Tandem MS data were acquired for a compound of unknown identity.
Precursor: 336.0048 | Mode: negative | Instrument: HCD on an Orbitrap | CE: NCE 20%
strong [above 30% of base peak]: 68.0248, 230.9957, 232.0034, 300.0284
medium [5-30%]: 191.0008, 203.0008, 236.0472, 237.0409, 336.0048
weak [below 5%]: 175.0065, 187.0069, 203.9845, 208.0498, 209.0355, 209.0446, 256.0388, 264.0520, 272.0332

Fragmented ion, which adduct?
[M-H]-
Which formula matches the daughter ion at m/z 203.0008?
C10H4ClN2O-
Which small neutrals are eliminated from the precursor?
ClH (hydrogen chloride) to 300.0284
Which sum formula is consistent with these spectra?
C13H9Cl2N5O2
Ring/double-bond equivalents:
11
Contained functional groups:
amide, benzene ring, aryl chloride
In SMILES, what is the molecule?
Cc1onc(-c2c(Cl)cccc2Cl)c1C(=O)Nn1cnnc1
